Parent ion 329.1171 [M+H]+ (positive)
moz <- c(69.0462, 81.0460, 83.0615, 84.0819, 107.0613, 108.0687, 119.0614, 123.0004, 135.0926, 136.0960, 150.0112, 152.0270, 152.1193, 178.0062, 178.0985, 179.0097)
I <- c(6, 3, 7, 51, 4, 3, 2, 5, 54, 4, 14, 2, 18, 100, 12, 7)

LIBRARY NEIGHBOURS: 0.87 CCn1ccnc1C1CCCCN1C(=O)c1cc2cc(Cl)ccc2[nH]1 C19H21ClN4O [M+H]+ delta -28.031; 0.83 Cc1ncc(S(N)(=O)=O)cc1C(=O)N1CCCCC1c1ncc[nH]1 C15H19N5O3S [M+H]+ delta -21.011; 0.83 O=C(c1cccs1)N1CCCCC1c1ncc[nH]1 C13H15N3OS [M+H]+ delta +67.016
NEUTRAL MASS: 328.1091
FORMULA: C17H17ClN4O
DIAGNOSTIC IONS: 84.0819 = tetrahydropyridinium (piperidine type)
SMILES: O=C(c1cc2cc(Cl)ccc2[nH]1)N1CCCCC1c1ncc[nH]1
INSTRUMENT: Bruker timsTOF Pro 2
COLLISION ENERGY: 40 eV
CCS: 182.3
